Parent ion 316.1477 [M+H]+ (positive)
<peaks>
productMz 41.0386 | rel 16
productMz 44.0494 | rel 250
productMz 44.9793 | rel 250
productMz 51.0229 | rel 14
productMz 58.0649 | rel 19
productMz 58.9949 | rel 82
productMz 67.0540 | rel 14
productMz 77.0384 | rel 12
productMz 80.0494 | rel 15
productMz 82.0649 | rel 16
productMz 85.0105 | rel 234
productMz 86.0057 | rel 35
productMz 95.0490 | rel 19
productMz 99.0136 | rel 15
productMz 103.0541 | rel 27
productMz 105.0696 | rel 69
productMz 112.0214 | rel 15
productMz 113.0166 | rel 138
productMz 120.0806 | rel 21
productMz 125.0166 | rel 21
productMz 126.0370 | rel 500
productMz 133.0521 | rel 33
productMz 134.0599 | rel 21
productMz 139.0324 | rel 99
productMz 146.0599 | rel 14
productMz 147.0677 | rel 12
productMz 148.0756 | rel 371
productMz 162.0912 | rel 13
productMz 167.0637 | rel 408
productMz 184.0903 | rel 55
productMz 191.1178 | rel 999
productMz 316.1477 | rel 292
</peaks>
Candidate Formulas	C17H21N3OS (-0.3 ppm), C11H20F3N3O4 (-0.5 ppm), C12H24F2NO4P (-2.2 ppm), C14H19F2N3O3 (+3.1 ppm); 15 CHNOPSFCl formulas within 5 ppm
Formula	C17H21N3OS
Smiles	Cc1nc(C)sc1CN1CC2CC(C1)c1cccc(=O)n1C2
Instrument	Orbitrap ID-X, MSn scans merged into one pseudo-MS2
Collision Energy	merged NCE 20/30/40/45/60
